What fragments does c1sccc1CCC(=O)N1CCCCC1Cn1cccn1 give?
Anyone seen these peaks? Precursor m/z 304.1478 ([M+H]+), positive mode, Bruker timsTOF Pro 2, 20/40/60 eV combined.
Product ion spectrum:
Peak m/z,rel_int,annotation
236.111,1000,C13H18NOS+
97.011,340,C5H5S+
98.096,174,C6H12N+
238.108,62,
82.065,39,C5H8N+
97.088,33,C6H11N+
304.148,25,C16H22N3OS+
111.026,21,C6H7S+
